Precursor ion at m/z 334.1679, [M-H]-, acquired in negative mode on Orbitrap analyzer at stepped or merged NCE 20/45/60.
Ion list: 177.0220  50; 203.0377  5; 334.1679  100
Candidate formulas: C16H30FNOS2 (-0.3 ppm), C17H26N3O2P (-3.2 ppm), C11H25N7O3S (+3.6 ppm), C18H26ClN3O (-3.8 ppm); 14 CHNOPSFCl formulas within 5 ppm
Which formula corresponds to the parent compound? C18H26ClN3O
Q: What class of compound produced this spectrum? Organoheterocyclic compounds > Quinolines and derivatives > Aminoquinolines and derivatives
Molecule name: Hydroxychloroquine
Canonical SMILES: C(O)CN(CC)CCCC(C)Nc1ccnc2cc(Cl)ccc12
